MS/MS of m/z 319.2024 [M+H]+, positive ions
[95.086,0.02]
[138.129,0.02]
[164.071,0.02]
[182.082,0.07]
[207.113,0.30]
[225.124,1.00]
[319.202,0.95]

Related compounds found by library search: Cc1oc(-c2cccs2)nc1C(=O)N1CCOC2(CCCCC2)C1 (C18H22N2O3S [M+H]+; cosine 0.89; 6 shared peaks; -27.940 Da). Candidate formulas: C11H26N8OS (+0.3 ppm), C18H26N2O3 (+2.5 ppm), C16H31O4P (-2.7 ppm), C17H31ClO3 (-3.3 ppm), C13H26F4N2O2 (+6.5 ppm); 17 CHNOPSFCl formulas within 10 ppm. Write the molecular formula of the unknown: C18H26N2O3. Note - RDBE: 7. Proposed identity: 4-(2-cyclopentyl-1,3-oxazole-4-carbonyl)-1-oxa-4-azaspiro[5.5]undecane. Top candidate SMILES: O=C(c1coc(C2CCCC2)n1)N1CCOC2(CCCCC2)C1. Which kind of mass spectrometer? Bruker timsTOF Pro 2. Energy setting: 20 eV. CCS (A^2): 181.1.
